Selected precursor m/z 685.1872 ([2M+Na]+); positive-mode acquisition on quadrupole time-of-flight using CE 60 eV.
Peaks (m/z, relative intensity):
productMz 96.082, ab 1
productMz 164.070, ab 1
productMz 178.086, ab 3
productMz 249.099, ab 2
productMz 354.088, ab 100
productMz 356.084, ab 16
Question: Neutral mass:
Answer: 331.0987
Question: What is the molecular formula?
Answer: C15H19ClFNO4
Question: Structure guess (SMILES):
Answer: c1c(F)ccc(OCC(=O)N2CCC(O)(COC)CC2)c1Cl
